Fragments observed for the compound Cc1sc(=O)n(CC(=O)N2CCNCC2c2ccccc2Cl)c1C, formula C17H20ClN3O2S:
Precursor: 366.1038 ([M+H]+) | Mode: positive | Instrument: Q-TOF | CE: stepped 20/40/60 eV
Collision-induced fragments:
87.027 ... 17 / 114.038 ... 100 C5H8NS+ / 142.033 ... 99 C6H8NOS+ / 154.043 ... 7 / 170.028 ... 93 C7H8NO2S+ / 197.085 ... 44 C10H14ClN2+ / 213.070 ... 20 / 366.104 ... 75 C17H21ClN3O2S+
CCS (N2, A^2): 183.7
